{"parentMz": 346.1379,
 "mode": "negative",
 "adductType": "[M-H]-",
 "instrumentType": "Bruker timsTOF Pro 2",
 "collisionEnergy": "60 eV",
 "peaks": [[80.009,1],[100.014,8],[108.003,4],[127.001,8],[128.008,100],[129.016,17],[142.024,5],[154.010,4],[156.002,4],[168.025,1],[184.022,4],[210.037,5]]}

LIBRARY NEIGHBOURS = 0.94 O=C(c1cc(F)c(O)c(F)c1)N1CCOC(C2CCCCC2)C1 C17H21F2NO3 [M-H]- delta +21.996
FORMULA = C18H19F2N3O2
SMILES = Cc1cccc(N2CCN(C(=O)c3cc(F)c(O)c(F)c3)C(C)C2)n1
